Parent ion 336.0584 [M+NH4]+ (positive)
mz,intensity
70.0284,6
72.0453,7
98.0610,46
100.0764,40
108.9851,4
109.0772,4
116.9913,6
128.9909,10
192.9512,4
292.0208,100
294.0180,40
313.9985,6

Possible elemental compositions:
C12H12ClFN2O3S (+1.4 ppm), C7H16Cl2N6S2 (-2.9 ppm), C9H16ClO8P (-8.0 ppm); 96 CHNOPSFCl formulas within 10 ppm
Q: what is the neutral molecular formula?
C12H12ClFN2O3S
Any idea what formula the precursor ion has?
C12H16ClFN3O3S+
Functional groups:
nitrile; sulfonamide; benzene ring; aryl fluoride; aryl chloride
Assigned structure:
CN(C1(C#N)CCOC1)S(=O)(=O)c1c(F)cccc1Cl
Which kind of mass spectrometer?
Bruker timsTOF Pro 2
Collision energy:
20/40/60 eV combined
CCS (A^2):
170.6
